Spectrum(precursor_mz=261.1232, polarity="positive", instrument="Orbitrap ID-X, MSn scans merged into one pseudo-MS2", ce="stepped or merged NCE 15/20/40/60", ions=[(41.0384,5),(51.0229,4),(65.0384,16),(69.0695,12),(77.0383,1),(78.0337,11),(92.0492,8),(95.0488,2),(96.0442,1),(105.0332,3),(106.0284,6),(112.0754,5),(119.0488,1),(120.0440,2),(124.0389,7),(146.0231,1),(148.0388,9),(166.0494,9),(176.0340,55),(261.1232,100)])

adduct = [M+H]+
candidate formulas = C12H18F2N2S (+0.2 ppm), C14H16N2O3 (-0.6 ppm), C9H17ClN6O (+2.6 ppm), C7H16N8OS (-3.3 ppm), C9H16F4N2O2 (+4.4 ppm); 10 CHNOPSFCl formulas within 5 ppm
formula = C14H16N2O3
precursor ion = C14H17N2O3+
fragments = 176.0340 C9H6NO3+, 148.0388 C8H6NO2+, 112.0754 C6H10NO+, 106.0284 C6H4NO+, 92.0492 C6H6N+, 78.0337 C5H4N+, 69.0695 C5H9+, 65.0384 C5H5+
neutral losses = C5H11N (piperidine) to 176.0340
rdbe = 8
smiles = O=C1COc2ccc(C(=O)N3CCCCC3)cc2N1
